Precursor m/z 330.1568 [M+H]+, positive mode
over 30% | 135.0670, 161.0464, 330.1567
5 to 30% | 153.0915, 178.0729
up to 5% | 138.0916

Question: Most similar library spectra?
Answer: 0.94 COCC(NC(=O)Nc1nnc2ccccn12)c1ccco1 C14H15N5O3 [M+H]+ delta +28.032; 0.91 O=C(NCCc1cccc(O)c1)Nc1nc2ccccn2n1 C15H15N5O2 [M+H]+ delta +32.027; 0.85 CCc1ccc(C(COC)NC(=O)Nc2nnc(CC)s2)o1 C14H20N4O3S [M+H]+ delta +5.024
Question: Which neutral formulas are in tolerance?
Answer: C16H19N5O3 (+2.2 ppm), C16H27NO2S2 (+3.7 ppm), C13H29ClNO4P (-8.4 ppm), C11H17F2N9O (-8.8 ppm), C14H29Cl2NO3 (-8.9 ppm); 41 CHNOPSFCl formulas within 10 ppm
Question: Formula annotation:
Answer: C16H19N5O3
Question: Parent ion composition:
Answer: C16H20N5O3+
Question: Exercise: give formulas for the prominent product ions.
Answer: 178.0729 C7H8N5O+, 161.0464 C7H5N4O+, 153.0915 C9H13O2+, 135.0670 C6H7N4+
Question: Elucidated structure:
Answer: CCc1ccc(C(COC)NC(=O)Nc2nnc3ccccn23)o1
Question: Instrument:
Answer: Bruker timsTOF Pro 2
Question: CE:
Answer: 20 eV
Question: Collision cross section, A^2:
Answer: 182.8
